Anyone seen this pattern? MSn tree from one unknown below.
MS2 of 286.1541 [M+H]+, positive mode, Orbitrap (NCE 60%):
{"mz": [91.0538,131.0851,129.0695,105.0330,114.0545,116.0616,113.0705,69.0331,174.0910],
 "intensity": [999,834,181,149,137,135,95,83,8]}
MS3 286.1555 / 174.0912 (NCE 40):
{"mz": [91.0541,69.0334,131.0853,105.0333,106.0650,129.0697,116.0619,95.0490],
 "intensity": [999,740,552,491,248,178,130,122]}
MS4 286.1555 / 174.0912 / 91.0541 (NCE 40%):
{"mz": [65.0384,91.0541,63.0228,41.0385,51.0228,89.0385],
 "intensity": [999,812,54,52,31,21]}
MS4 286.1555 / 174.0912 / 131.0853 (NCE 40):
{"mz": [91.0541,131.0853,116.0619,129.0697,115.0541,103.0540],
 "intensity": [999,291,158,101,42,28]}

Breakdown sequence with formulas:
C16H20N3O2+, minus C5H8N2O gives C11H12NO+, minus C4H5NO gives C7H7+
C16H20N3O2+, minus C5H8N2O gives C11H12NO+, minus CHNO gives C10H11+
FORMULA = C16H19N3O2
NAME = N-[(5-methyl-1,2-oxazol-3-yl)methyl]-2-phenylpyrrolidine-1-carboxamide
SMILES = Cc1cc(CNC(=O)N2CCCC2c2ccccc2)no1
